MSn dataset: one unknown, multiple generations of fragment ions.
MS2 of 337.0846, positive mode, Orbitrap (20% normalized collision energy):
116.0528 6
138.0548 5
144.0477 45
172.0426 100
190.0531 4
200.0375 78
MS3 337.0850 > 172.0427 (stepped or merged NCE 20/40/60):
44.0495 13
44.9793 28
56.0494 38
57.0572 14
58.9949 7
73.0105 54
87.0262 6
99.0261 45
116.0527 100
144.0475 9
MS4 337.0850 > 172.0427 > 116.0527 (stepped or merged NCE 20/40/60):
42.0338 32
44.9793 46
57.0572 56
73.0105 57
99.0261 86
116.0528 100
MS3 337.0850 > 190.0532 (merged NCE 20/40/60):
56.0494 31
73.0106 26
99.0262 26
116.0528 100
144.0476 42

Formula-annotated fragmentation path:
C15H17N2O5S+ -(C8H7NO3)-> C7H10NO2S+ -(C2O2)-> C5H10NS+
1. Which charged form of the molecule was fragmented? [M+H]+
2. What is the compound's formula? C15H16N2O5S
3. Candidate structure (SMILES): CC1SC(C)C(=O)N(CC(=O)Nc2ccc3c(c2)OCO3)C1=O
